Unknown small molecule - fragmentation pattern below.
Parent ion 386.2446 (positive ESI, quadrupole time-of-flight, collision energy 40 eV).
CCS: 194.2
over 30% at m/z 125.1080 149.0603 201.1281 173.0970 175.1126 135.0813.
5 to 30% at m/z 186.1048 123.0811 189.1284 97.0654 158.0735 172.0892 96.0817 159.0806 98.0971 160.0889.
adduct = [M+H]+
formula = C22H31N3O3
smiles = C(NC(=O)NC1CCCCC1C#N)C1(c2cc(C)ccc2OC)CCOCC1
name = 1-(2-cyanocyclohexyl)-3-{[4-(2-methoxy-5-methylphenyl)oxan-4-yl]methyl}urea
